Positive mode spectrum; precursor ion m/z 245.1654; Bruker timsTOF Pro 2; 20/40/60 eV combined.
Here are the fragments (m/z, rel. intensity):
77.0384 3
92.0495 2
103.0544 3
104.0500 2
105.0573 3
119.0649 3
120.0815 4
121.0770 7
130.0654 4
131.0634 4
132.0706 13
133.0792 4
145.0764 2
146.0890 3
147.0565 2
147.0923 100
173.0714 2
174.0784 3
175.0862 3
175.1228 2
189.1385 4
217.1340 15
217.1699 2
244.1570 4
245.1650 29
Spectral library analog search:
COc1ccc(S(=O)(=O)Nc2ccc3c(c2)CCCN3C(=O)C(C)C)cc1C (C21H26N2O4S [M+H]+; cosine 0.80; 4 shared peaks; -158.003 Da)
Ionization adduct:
[M+H]+
Formula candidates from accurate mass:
C15H20N2O (+2.3 ppm), C12H21FN2O2 (-2.4 ppm), C8H17FN8 (+8.6 ppm); 6 CHNOPSFCl formulas within 10 ppm
Neutral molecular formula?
C15H20N2O
What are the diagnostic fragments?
77.0384 = phenyl
Structure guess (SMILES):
C1CC1C(C)C(=O)Nc1ccc2c(c1)CCCN2
